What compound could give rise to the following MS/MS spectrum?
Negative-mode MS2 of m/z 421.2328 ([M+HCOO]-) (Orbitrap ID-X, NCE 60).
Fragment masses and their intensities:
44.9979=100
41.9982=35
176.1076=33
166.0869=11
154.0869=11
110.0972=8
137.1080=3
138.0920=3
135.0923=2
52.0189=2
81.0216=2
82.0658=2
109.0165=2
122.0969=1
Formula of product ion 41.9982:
CNO-
Top-ranked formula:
C21H32N2O4
Contained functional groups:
ester; amide; methoxy; benzene ring
Top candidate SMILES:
COC(=O)C(CC(C)C)NC(=O)CCNC(=O)c1ccc(C(C)(C)C)cc1
